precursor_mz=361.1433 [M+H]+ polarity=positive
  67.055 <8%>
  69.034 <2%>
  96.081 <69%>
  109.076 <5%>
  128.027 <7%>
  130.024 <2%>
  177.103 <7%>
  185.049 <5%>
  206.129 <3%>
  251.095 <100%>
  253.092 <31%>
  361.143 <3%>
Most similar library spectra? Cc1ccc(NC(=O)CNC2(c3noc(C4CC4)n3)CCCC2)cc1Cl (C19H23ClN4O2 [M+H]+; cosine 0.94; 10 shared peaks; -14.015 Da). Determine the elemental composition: C18H21ClN4O2. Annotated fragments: 251.095 C13H16ClN2O+; 185.049 C8H10ClN2O+; 177.103 C10H13N2O+; 128.027 C6H7ClN+; 109.076 C6H9N2+; 96.081 C6H10N+; 67.055 C5H7+. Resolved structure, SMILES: O=C(CNC1(c2noc(C3CC3)n2)CCCC1)Nc1ccc(Cl)cc1. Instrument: Bruker timsTOF Pro 2. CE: 20/40/60 eV combined. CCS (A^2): 187.4.
